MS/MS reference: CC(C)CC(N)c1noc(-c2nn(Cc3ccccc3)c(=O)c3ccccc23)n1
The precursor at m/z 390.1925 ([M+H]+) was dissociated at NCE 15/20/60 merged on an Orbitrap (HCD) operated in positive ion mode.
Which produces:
strong (>30%): 86.0960
medium (5-30%): 44.0493 91.0538
weak (<5%): 111.0913 390.1921
